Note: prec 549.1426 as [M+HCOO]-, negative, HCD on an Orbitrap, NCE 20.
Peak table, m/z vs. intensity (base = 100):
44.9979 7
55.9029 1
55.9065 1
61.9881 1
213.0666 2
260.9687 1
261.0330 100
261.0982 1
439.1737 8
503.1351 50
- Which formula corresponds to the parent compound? C24H23F3N4O3S
- Compound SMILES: NC(=O)c1cc(-c2ccc(S(=O)(=O)C3CCC(Nc4ccc(C(F)(F)F)cn4)CC3)cc2)ccn1
- Any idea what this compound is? CCR6 inhibitor 1
